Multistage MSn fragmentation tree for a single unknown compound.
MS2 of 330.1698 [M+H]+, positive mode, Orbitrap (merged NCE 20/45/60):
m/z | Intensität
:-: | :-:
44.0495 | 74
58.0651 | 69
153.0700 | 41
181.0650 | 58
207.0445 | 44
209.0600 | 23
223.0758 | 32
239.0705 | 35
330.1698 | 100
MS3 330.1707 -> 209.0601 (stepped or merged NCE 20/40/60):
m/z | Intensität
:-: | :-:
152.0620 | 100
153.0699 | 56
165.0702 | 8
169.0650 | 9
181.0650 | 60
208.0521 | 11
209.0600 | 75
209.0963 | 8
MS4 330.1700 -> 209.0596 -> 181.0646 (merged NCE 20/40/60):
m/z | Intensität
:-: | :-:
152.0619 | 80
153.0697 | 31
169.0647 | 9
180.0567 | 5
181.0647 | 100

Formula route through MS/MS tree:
C19H24NO4+ -(C5H15NO2)-> C14H9O2+ -(CO)-> C13H9O+
Q: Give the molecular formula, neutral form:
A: C19H23NO4
Q: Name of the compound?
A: Sinomenine
Q: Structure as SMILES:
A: COC1=CC2C3Cc4ccc(OC)c(O)c4C2(CCN3C)CC1=O
